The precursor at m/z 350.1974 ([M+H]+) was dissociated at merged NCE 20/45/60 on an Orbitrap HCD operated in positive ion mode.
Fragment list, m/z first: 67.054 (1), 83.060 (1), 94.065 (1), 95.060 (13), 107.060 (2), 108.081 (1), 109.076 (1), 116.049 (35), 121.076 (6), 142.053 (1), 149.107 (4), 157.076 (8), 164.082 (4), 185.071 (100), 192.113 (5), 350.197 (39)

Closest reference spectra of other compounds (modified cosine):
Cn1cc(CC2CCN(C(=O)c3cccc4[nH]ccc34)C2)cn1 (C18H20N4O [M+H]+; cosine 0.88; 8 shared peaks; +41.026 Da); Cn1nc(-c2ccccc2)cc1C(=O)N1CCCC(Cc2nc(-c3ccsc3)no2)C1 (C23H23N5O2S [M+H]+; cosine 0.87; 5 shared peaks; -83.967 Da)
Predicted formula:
C20H23N5O
Which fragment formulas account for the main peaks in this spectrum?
185.071 C11H9N2O+, 157.076 C10H9N2+, 121.076 C7H9N2+, 116.049 C8H6N+, 95.060 C5H7N2+
Can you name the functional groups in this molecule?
amide; benzene ring; piperidine; pyrazole
Compound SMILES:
Cn1nc(-c2ccccc2)cc1C(=O)N1CCC(c2ccnn2C)CC1
